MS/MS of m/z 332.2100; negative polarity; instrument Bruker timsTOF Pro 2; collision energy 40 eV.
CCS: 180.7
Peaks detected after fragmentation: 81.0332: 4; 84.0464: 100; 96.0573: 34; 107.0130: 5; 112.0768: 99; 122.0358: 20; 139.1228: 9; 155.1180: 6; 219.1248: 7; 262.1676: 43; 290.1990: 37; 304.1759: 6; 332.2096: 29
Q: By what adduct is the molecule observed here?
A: [M-H]-
Q: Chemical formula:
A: C17H27N5O2
Q: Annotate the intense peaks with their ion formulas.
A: 262.1676 C13H20N5O-; 112.0768 C6H10NO-; 84.0464 C4H6NO-
Q: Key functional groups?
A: amide; urea; pyrazole
Q: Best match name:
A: 4-(N-cyclobutylacetamido)-N-(1-methyl-1H-pyrazol-5-yl)azepane-1-carboxamide
Q: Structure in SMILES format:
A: CC(=O)N(C1CCC1)C1CCCN(C(=O)Nc2ccnn2C)CC1
